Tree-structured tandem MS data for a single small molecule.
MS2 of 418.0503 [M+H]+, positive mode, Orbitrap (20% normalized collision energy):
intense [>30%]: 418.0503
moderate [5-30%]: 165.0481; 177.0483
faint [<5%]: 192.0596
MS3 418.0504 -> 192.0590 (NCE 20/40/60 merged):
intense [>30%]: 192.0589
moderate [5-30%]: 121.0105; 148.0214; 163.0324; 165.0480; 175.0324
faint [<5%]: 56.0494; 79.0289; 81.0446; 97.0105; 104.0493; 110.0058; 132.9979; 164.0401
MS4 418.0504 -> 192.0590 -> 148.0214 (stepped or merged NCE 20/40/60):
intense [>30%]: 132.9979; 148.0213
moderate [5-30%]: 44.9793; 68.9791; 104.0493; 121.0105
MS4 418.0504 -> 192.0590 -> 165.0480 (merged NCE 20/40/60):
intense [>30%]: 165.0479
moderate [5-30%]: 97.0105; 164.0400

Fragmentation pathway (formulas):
C16H15F3N3O3S2+ -(C7H5F3O3S)-> C9H10N3S+ -(CH4N2)-> C8H6NS+
C16H15F3N3O3S2+ -(C7H5F3O3S)-> C9H10N3S+ -(CHN)-> C8H9N2S+
Neutral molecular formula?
C16H14F3N3O3S2
Give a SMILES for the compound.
c1(S(=O)(=O)NCc2cc(-c3cccs3)nn2C)ccc(OC(F)(F)F)cc1
